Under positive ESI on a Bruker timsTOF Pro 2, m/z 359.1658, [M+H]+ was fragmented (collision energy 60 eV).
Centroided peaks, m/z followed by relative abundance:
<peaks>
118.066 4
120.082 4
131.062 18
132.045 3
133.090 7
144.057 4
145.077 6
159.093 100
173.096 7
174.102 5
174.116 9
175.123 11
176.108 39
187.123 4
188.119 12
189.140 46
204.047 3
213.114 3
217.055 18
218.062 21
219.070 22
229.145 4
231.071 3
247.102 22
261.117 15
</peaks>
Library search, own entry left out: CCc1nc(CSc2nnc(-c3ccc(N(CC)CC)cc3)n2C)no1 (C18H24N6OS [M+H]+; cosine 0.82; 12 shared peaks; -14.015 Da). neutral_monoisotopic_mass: 358.1576. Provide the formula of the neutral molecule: C17H22N6OS. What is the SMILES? CCN(CC)c1ccc(-c2nnc(SCc3nc(C)no3)n2C)cc1.
